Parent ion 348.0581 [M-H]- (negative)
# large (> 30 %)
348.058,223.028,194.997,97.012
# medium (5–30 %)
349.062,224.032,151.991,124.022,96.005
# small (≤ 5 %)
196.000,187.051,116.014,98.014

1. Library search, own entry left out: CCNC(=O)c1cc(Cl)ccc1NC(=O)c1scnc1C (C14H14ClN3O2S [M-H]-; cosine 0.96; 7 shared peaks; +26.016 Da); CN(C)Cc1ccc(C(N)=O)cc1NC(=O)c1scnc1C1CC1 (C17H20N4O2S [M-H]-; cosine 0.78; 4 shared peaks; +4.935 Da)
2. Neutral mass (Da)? 349.0652
3. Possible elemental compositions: C16H16ClN3O2S (+0.6 ppm), C19H9F2N3O2 (-2.6 ppm), C14H7N9O3 (-5.2 ppm), C9H16ClF3N5O2P (-8.2 ppm), C11H14ClF2N7S (-9.8 ppm); 105 CHNOPSFCl formulas within 10 ppm
4. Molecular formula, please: C16H16ClN3O2S
5. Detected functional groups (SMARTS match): amide, benzene ring, thiazole, aryl chloride
6. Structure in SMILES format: CCNC(=O)c1ccc(Cl)cc1NC(=O)c1scnc1C1CC1
7. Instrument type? Bruker timsTOF Pro 2
8. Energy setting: 20/40/60 eV combined
9. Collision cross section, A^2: 181.6
